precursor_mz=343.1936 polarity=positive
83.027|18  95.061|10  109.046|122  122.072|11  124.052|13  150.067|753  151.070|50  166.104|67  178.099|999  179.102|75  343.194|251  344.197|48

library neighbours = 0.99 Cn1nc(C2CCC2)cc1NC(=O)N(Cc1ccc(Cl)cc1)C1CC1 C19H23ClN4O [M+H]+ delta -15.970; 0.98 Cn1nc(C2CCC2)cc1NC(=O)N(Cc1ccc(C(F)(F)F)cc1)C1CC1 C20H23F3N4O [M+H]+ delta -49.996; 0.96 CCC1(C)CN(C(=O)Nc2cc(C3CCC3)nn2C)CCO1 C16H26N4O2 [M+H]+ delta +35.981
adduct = [M+H]+
formula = C19H23FN4O
diagnostic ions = 109.046 = fluorobenzyl
smiles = Cn1nc(C2CCC2)cc1NC(=O)N(Cc1ccc(F)cc1)C1CC1
instrument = Bruker timsTOF Pro 2
collision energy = 20/40/60 eV combined
ccs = 189.6
